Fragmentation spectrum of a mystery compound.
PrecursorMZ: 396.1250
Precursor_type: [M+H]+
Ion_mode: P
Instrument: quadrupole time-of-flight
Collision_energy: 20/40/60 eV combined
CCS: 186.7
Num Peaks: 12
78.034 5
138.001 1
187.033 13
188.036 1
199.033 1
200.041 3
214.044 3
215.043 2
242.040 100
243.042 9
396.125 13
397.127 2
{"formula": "C18H17N7O2S", "smiles": "N(C(=O)NC1COCC1n1ccnn1)c1c(-c2cccs2)nc2ccccn12"}
